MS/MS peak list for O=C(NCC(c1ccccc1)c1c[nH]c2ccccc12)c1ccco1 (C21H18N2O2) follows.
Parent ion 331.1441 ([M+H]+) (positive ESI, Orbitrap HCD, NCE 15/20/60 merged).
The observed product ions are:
mz,intensity,formula
95.0124,999,C5H3O2+
103.0539,368,C8H7+
142.0650,70,C10H8N+
171.0803,51,
204.0809,43,C15H10N+
205.0886,48,C15H11N+
214.0861,824,C13H12NO2+
220.1119,916,C16H14N+
